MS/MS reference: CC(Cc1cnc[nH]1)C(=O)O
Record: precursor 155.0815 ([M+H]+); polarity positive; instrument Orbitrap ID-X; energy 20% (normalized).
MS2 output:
155.081 / 67
137.071 / 100
127.050 / 12
113.034 / 7
109.076 / 81
109.039 / 4
95.060 / 6
81.044 / 2
